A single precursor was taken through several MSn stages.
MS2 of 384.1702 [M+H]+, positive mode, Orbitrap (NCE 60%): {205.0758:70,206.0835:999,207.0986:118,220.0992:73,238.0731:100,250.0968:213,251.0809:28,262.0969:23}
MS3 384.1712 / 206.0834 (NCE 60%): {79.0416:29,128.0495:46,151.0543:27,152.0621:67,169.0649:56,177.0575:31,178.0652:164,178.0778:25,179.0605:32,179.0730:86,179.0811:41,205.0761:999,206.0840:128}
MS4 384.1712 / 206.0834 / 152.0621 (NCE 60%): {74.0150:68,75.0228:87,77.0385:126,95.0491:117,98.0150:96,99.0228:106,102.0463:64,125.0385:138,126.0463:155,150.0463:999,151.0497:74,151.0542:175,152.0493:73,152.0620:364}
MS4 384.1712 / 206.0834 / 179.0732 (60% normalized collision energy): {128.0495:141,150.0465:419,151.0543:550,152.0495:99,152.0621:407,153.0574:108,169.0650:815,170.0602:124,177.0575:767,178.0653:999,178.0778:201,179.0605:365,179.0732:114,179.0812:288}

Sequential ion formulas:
C24H22N3O2+, minus C10H12NO2 gives C14H10N2+, minus C2H2N2 gives C12H8+
C24H22N3O2+, minus C10H12NO2 gives C14H10N2+, minus CHN gives C13H9N+
formula: C24H21N3O2
smiles: O=C(NC(CO)Cc1ccccc1)c1cc(-c2ccncc2)nc2ccccc12
